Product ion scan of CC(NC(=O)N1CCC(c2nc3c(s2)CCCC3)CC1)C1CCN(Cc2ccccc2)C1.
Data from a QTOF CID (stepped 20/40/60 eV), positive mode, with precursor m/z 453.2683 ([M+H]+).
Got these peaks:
231.150 100 C14H19N2O+
91.055 52 C7H7+
223.127 44 C12H19N2S+
453.269 21 C26H37N4OS+
139.087 6 C7H11N2O+
206.100 4 C12H16NS+
225.124 3
Ion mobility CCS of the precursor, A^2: 210.3
